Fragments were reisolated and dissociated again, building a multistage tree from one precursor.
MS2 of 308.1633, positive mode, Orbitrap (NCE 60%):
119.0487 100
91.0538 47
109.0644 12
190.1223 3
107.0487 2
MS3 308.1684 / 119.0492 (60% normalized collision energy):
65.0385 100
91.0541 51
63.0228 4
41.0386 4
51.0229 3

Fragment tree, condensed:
C20H22NO2+, minus C12H15NO gives C8H7O+
What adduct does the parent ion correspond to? [M+H]+
Which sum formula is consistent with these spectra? C20H21NO2
Structure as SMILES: CC1=CC(C)(C)Nc2ccc(OC(=O)c3cccc(C)c3)cc21
